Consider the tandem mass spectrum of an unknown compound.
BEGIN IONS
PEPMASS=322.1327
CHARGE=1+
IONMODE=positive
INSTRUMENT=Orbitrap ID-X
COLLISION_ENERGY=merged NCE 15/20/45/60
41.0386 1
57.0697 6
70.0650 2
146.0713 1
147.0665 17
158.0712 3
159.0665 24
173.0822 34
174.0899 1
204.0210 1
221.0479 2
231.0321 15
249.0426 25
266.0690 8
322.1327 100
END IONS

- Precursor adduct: [M+H]+
- For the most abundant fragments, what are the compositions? 173.0822 C9H9N4+, 159.0665 C8H7N4+, 147.0665 C7H7N4+
- Which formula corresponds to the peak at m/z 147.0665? C7H7N4+
- Informative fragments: 57.0697 = butyl cation
- Chemical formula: C14H19N5O2S
- Hydrogen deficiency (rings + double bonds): 8
- SMILES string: CN(CC1CN(c2ccc3nccn3n2)C1)S(=O)(=O)C1CC1
